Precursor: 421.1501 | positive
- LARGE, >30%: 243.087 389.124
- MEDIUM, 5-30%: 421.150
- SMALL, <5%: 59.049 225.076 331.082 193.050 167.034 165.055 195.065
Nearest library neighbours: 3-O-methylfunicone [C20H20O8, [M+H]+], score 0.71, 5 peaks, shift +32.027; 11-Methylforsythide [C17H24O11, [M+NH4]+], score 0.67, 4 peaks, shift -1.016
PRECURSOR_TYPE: [M+H]+
Which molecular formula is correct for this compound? C21H24O9
What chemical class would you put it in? Organic oxygen compounds > Organooxygen compounds > Carbonyl compounds
Q: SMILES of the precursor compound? COC(=O)c1cc(OC)cc(OC)c1C(=O)c1coc(CC(C)OC)c(OC)c1=O
Instrument: Orbitrap ID-X
Which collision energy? 20% (normalized)
